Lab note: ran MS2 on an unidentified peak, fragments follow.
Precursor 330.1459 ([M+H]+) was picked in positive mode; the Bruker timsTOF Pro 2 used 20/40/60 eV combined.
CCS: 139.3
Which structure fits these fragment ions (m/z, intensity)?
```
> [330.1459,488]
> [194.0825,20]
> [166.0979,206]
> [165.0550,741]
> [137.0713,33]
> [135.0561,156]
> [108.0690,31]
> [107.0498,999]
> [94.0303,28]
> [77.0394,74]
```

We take [M+H]+, so the intact neutral weighs 330.1459 - 1.0073 = 329.1386 Da.
47 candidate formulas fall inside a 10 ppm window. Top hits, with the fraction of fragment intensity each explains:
C14H20FN3O5 -0.2 ppm, 100%
C10H19N9O2S +1.2 ppm, 100%
C17H19N3O4 +3.2 ppm, 100%
C12H20ClN7O2 +5.8 ppm, 100%
Coverage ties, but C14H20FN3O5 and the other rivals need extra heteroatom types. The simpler C17H19N3O4 is right (+3.2 ppm; RDBE 10).
Assigned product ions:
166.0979 C8H12N3O+, loss of C9H8O3
165.0550 C9H9O3+, loss of C8H11N3O
135.0561 C7H7N2O+, loss of C10H13NO3
107.0498 C7H7O+, loss of C10H13N3O3; hydroxybenzyl
77.0394 C6H5+, loss of C11H15N3O4; phenyl
Each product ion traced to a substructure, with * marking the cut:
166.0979 *N(C)C(=O)c1cnc(C)nc1C
165.0550 *Cc1ccc(OCC(=O)O)cc1
135.0561 *C(=O)c1cnc(C)nc1C
77.0394 *c1ccc(*)cc1
Taken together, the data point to Cc1ncc(C(=O)N(C)Cc2ccc(OCC(=O)O)cc2)c(C)n1 (C17H19N3O4).
